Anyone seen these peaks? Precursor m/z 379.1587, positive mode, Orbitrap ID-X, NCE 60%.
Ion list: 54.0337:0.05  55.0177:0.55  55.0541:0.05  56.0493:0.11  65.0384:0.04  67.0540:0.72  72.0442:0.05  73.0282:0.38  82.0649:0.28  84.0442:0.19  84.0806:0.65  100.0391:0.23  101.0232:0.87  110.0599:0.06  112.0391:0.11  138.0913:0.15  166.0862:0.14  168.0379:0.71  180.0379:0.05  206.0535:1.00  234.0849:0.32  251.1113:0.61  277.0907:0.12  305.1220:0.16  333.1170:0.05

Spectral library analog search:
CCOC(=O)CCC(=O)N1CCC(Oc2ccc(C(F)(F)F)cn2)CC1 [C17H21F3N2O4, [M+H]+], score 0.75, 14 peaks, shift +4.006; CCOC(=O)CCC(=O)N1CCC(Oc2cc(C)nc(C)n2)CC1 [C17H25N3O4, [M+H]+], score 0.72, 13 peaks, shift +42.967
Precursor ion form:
[M+H]+
Computed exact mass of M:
378.1515
Formula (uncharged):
C15H21F3N4O4
Key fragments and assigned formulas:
206.0535 C7H7F3N3O+; 101.0232 C4H5O3+; 67.0540 C5H7+
Which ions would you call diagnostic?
84.0806 = tetrahydropyridinium (piperidine type)
Structure, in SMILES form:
CCOC(=O)CCC(=O)N1CCC(n2nc(C(F)(F)F)n(C)c2=O)CC1
